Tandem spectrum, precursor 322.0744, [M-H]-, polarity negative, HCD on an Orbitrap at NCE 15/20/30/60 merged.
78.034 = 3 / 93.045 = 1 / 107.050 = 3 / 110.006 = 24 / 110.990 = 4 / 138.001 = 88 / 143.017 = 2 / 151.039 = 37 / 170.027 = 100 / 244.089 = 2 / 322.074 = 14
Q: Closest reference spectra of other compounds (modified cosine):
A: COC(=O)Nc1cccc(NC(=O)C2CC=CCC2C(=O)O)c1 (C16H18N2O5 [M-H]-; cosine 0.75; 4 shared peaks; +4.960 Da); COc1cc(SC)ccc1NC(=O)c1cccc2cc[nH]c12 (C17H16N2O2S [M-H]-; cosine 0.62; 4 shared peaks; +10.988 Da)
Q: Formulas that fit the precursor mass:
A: C10H17F4NO4S (+0.7 ppm), C10H15ClF5N3O (-2.2 ppm), C18H14ClN3O (-2.7 ppm), C15H17NO5S (-3.3 ppm), C12H19Cl2F4N (-4.3 ppm); 34 CHNOPSFCl formulas within 5 ppm
Q: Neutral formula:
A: C15H17NO5S
Q: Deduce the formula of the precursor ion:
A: C15H16NO5S-
Q: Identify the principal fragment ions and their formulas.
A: 170.027 C7H8NO2S-; 151.039 C8H7O3-; 138.001 C6H4NOS-; 110.990 C5H3OS-; 110.006 C5H4NS-; 107.050 C7H7O-; 78.034 C5H4N-
Q: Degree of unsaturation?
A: 8
Q: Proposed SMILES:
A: COC(=O)c1cc(C)sc1NC(=O)C1CC=CCC1C(=O)O
